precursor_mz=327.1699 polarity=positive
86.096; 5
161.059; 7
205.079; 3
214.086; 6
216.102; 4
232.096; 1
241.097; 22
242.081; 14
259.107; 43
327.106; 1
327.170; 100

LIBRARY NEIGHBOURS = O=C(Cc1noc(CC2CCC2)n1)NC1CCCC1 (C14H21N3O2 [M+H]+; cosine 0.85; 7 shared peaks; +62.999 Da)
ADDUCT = [M+H]+
FORMULA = C19H22N2O3
PRECURSOR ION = C19H23N2O3+
NAME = N-cyclopentyl-2-(5-(2-methyl-2,3-dihydrobenzofuran-5-yl)isoxazol-3-yl)acetamide
SMILES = CC1Cc2cc(-c3cc(CC(=O)NC4CCCC4)no3)ccc2O1
INSTRUMENT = Orbitrap ID-X
COLLISION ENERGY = NCE 20
